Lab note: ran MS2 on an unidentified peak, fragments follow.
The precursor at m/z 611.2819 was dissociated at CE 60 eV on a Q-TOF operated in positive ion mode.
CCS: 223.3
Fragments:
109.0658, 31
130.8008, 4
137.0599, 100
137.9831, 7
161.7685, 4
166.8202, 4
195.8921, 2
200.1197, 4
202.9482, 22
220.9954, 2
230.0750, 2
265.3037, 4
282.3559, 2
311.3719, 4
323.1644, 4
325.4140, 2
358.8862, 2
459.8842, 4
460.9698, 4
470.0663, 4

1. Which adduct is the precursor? [2M+H]+
2. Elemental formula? C15H19N3O4
3. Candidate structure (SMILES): CCCc1occc1C(=O)N1CCCC(c2n[nH]c(=O)o2)C1
